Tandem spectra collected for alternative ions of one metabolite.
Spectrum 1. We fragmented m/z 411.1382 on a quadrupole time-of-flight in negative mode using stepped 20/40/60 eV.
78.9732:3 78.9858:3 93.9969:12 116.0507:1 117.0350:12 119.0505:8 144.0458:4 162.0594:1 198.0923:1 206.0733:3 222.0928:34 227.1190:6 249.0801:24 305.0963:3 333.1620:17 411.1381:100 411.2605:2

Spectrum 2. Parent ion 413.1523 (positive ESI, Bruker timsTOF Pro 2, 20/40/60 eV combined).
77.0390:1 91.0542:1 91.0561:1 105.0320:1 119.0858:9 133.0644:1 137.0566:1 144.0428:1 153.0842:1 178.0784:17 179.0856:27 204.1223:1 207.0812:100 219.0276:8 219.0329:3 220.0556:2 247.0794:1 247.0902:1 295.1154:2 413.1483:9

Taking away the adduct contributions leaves 412.1455 from 411.1382 as [M-H]-, 412.1450 from 413.1523 as [M+H]+.
Molecular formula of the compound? C22H24N2O4S. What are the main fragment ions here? from the [M-H]- precursor, 333.1620 C21H21N2O2-, 249.0801 C16H11NO2-, 222.0928 C15H12NO-, 117.0350 C8H5O-, 93.9969 CH4NO2S-. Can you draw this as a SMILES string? C1CN(S(C)(=O)=O)CCC1C(=O)NC(c1ccccc1)c1cc2ccccc2o1.
